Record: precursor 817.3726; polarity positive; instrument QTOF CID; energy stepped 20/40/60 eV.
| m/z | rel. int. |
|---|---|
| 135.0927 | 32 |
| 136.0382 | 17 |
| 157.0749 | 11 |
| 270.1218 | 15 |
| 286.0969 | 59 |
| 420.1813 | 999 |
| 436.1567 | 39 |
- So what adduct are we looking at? [2M+Na]+
- Molecular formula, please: C21H24FN5O2
- Elemental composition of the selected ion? C42H48F2N10NaO4+
- Please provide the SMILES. Cc1cc(-c2noc(CCC(=O)N(C)C3CCCc4c3cnn4C)n2)ccc1F
